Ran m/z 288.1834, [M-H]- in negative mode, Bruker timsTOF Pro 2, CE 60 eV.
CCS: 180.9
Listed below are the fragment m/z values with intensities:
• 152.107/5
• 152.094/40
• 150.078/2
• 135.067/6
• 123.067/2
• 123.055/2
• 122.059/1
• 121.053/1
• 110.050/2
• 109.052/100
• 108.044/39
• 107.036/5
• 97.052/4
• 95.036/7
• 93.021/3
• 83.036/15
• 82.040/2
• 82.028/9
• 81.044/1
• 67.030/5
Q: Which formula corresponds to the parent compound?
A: C15H23N5O
Q: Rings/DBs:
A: 7
Q: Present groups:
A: amide, aniline nitrogen, piperazine
Q: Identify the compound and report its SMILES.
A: c1(N2CCN(C(=O)CC3CC4CCC3C4)CC2)nc[nH]n1
